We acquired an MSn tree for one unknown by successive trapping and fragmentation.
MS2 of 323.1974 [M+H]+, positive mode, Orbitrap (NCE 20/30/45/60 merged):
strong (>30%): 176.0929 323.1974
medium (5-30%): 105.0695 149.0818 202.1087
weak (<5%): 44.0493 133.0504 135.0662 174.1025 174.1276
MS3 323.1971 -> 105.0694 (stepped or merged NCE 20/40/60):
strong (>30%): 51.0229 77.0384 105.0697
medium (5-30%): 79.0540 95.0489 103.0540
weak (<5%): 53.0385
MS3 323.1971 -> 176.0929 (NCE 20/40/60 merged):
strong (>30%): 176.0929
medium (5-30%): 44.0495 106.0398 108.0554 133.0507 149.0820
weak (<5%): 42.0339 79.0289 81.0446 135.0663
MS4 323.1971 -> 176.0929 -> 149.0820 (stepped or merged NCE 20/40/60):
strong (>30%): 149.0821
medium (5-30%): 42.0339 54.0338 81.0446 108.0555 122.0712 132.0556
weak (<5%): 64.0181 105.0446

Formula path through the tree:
C18H23N6+ -(C10H14N6)-> C8H9+
C18H23N6+ -(C10H13N)-> C8H10N5+ -(CHN)-> C7H9N4+
Composition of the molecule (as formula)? C18H22N6
Write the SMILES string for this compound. Cn1cnc2c(N3CCN(CCc4ccccc4)CC3)ncnc21
